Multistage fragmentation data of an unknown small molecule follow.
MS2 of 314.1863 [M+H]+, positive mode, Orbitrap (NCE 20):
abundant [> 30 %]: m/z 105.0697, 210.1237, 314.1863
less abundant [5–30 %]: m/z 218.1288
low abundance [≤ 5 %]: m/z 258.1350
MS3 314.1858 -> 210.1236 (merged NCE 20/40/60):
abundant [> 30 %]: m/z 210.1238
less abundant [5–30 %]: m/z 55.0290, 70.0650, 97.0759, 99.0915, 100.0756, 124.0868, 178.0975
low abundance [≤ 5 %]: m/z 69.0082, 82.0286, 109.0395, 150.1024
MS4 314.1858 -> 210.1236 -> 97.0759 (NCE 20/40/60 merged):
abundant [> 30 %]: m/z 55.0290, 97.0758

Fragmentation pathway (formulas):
C18H24N3O2+ -(C8H8)-> C10H16N3O2+ -(C5H7NO2)-> C5H9N2+
Q: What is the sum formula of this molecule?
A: C18H23N3O2
Q: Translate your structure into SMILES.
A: COCc1cc(=O)n(Cc2ccccc2C)c(N2CCCC2)n1
